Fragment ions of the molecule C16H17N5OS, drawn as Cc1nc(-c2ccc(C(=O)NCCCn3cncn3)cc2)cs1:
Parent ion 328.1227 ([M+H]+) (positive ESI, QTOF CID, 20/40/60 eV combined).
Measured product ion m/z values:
89.039/6 "C7H5+";133.012/8;159.015/2 "C9H5NS+";173.030/2 "C10H7NS+";174.038/48 "C10H8NS+";202.033/100 "C11H8NOS+";259.091/62 "C14H15N2OS+";328.123/2 "C16H18N5OS+"
CCS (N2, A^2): 254.6
